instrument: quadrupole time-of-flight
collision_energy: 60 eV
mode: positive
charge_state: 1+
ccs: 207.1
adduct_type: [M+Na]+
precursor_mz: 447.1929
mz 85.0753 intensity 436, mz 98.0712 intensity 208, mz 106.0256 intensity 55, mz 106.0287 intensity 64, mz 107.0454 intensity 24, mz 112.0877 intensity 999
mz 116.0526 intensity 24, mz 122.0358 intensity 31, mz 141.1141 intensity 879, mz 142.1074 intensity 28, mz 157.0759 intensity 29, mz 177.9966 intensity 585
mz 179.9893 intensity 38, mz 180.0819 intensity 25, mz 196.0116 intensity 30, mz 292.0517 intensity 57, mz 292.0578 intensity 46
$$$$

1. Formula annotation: C21H32N2O5S
2. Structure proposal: CC(C)CC(NC(=O)CCc1ccc(S(=O)(=O)N2CCCCCC2)cc1)C(=O)O
